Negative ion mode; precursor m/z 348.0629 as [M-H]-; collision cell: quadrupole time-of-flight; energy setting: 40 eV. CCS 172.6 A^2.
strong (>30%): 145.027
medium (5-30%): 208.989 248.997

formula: C13H14F3N3O3S
precursor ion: C13H13F3N3O3S-
fragments: 208.989 C7H4F3O2S-, 145.027 C7H4F3-
smiles: CC(C)(C)c1nc(NS(=O)(=O)c2ccccc2C(F)(F)F)no1
